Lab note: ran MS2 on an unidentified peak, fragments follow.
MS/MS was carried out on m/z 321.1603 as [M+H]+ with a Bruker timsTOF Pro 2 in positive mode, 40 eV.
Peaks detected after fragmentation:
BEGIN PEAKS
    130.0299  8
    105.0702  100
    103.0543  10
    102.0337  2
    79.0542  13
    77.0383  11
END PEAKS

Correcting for [M+H]+, the parent compound comes out at 321.1603 - 1.0073 = 320.1530 Da.
Accurate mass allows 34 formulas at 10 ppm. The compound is C20H20N2O2 (+1.7 ppm, 12 rings plus double bonds).
Peak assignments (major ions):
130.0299 C8H4NO+, loss of C12H17NO
105.0702 C8H9+, loss of C12H12N2O2
103.0543 C8H7+, loss of C12H14N2O2
79.0542 C6H7+, loss of C14H14N2O2
77.0383 C6H5+, loss of C14H16N2O2; phenyl
Substructure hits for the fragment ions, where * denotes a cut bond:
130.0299 *C(=O)c1ccc(C#N)cc1
105.0702 *CCc1ccccc1
103.0543 *CCc1ccccc1
79.0542 *c1ccccc1
Spectrum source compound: N#Cc1ccc(C(=O)N(CCc2ccccc2)C2CCOC2)cc1, C20H20N2O2.
